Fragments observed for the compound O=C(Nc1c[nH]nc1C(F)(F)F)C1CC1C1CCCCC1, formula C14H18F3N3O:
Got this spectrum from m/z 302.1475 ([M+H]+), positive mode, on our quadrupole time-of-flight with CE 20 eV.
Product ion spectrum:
(109.102; 2)
(133.102; 3)
(151.112; 3)
(186.048; 100)
(206.054; 34)
(282.142; 19)
(302.148; 21)
